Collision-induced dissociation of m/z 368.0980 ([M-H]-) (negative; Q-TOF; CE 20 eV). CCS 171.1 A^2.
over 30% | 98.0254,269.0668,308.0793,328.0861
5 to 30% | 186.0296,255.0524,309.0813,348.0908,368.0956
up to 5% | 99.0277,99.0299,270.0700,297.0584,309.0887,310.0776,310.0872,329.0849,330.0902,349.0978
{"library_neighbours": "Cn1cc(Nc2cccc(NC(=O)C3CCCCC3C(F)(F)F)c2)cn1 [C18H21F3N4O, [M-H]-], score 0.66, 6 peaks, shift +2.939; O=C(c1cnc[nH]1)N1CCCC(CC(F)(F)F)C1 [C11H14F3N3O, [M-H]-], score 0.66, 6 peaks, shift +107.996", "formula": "C15H14F3N5O3", "fragments": "348.0908 C15H12F2N5O3-, 328.0861 C15H11FN5O3-, 308.0793 C15H10N5O3-, 269.0668 C11H8F3N4O-, 255.0524 C12H7N4O3-", "smiles": "O=C(CCN1C(=O)CCC1=O)NCc1nnc2ccc(C(F)(F)F)cn12"}
